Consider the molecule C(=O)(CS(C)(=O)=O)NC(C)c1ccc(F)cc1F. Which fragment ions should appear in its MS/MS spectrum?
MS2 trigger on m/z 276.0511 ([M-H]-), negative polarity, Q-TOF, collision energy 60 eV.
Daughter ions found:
mass: [93.001,77.978,63.964]
intensity: [84,100,7]
ann: ["C2H5O2S-","CH2O2S-","O2S-"]
Collision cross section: 158.3
